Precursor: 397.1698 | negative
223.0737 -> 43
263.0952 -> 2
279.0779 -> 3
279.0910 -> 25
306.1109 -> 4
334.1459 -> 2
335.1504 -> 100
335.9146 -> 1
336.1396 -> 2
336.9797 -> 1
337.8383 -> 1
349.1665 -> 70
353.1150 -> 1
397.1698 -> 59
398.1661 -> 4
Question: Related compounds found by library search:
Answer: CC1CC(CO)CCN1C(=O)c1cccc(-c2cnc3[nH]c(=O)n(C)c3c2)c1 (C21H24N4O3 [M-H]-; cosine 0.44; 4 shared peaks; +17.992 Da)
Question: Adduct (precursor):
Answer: [M-H]-
Question: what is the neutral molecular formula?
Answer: C21H26N4O2S
Question: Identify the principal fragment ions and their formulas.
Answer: 349.1665 C20H21N4O2-, 335.1504 C19H19N4O2-
Question: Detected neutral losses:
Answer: CH4S (methanethiol) to 349.1665
Question: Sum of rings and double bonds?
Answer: 11
Question: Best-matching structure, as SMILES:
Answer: CCC(CC)(CNC(=O)c1cccc(-c2c[nH]c3nc(=O)n(C)c-3c2)c1)SC
Question: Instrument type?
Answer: Bruker timsTOF Pro 2
Question: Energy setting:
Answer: 40 eV
Question: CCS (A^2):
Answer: 209.7
